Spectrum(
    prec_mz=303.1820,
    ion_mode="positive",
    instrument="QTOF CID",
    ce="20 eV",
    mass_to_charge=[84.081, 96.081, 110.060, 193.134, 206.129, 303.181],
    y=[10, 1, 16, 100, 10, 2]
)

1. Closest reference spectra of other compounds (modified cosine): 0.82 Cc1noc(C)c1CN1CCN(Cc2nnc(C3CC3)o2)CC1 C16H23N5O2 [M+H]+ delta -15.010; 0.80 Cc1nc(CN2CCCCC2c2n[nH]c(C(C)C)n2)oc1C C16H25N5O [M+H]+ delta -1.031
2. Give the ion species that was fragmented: [M+H]+
3. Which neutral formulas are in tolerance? C16H22N4O2 (+1.5 ppm), C11H25F3N4S (-1.6 ppm), C16H30OS2 (+3.0 ppm), C10H24F2N4O4 (-6.1 ppm); 16 CHNOPSFCl formulas within 10 ppm
4. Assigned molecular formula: C16H22N4O2
5. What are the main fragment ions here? 193.134 C11H17N2O+, 110.060 C6H8NO+, 84.081 C5H10N+
6. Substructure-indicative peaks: 84.081 = tetrahydropyridinium (piperidine type)
7. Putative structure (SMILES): Cc1nc(CN2CCCCC2c2noc(C3CC3)n2)oc1C
